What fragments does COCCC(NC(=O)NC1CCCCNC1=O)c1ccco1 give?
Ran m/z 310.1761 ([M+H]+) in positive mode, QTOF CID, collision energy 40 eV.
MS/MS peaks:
66.0441,130 81.0348,150 84.0803,472 95.0488,235 107.0493,246 129.1030,999 139.0750,92 155.0840,304
CCS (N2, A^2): 250.5
